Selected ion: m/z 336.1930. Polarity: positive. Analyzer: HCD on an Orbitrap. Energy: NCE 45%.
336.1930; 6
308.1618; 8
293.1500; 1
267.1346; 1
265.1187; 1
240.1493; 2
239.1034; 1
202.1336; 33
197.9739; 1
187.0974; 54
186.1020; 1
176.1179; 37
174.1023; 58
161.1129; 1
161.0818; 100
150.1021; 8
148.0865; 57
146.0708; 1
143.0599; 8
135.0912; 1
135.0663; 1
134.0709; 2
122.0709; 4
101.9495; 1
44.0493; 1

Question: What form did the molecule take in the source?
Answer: [M+H]+
Question: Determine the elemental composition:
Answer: C18H21N7
Question: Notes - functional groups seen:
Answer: piperazine, pyrimidine
Question: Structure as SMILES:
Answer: c1nc(C2CCC2)cc(N2CCN(c3ncnc4cc[nH]c34)CC2)n1
